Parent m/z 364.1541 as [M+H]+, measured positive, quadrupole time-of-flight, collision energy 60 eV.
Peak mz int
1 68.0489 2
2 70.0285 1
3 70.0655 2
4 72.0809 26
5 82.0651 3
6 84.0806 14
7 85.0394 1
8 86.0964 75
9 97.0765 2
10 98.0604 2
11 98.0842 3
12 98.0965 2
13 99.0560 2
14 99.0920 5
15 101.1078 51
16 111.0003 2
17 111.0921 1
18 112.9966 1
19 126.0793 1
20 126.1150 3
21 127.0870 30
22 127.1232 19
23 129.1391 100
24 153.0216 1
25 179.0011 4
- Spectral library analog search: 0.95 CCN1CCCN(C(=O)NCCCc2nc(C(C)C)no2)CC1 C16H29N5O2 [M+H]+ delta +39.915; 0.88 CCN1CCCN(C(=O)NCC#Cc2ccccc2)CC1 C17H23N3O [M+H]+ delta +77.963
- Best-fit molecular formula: C17H22ClN5O2
- Which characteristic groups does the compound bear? tertiary amine, urea, benzene ring, aryl chloride
- Which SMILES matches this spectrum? CCN1CCCN(C(=O)NCc2nc(-c3cccc(Cl)c3)no2)CC1
- Structure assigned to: N-{[3-(3-chlorophenyl)-1,2,4-oxadiazol-5-yl]methyl}-4-ethyl-1,4-diazepane-1-carboxamide
